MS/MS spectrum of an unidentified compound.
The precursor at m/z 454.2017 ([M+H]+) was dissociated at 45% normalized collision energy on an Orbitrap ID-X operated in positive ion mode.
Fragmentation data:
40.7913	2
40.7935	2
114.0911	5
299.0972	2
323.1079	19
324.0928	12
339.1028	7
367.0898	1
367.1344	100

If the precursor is [M+H]+, then M = 454.2017 - 1.0073 = 453.1944 Da.
Of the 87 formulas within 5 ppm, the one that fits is C22H27N7O2S (-0.6 ppm, RDBE 13).
Main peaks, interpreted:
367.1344 C18H19N6OS+, loss of morpholine (C4H9NO)
339.1028 C16H15N6OS+, loss of C6H13NO
324.0928 C16H14N5OS+, loss of C6H14N2O
323.1079 C16H15N6S+, loss of C6H13NO2
114.0911 C6H12NO+, loss of C16H16N6OS
Bond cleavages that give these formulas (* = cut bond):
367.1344 *CCN1C(=O)c2cc(-c3ccnc(Nc4ccnn4C)n3)sc2C1(C)C
339.1028 *N1C(=O)c2cc(-c3ccnc(Nc4ccnn4C)n3)sc2C1(C)C
324.0928 *C(=O)c1cc(-c2ccnc(Nc3ccnn3C)n2)sc1C(*)(C)C
114.0911 *CCN1CCOCC1
Annotation: C1(=O)c2cc(-c3ccnc(Nc4ccnn4C)n3)sc2C(C)(C)N1CCN1CCOCC1, C22H27N7O2S
Chemical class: Thiophenes / 2,3,5-trisubstituted thiophenes
